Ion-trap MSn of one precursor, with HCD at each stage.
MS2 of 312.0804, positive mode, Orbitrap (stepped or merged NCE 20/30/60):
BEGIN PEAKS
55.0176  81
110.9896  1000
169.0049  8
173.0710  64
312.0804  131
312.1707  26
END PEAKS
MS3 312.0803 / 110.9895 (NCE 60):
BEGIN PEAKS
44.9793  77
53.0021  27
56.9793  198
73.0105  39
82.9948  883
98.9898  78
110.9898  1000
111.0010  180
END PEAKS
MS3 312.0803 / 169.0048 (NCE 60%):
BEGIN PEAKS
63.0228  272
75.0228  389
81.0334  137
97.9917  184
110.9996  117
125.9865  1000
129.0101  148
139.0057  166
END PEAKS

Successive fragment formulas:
C16H14N3O2S+, minus C11H11N3O gives C5H3OS+
1. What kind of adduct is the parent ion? [M+H]+
2. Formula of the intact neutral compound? C16H13N3O2S
3. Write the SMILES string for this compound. O=C(c1cccs1)N1CC(c2nc(-c3ccccc3)no2)C1
